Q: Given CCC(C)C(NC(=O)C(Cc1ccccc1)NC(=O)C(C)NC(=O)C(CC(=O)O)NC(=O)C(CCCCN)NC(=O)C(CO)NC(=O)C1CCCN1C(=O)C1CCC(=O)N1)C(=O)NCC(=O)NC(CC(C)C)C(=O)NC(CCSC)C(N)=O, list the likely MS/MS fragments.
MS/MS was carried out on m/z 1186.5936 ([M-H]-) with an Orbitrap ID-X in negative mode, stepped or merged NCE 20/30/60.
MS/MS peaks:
S (>30%): m/z 409.2182 441.2119
M (5-30%): m/z 110.0242 127.0508 166.0980 177.1027 201.1350 242.1322 259.1437 280.1767 354.1470 439.2291 728.3409
W (<5%): m/z 183.1246 184.1084 241.1332 260.1417 299.1534 421.2182 560.2873
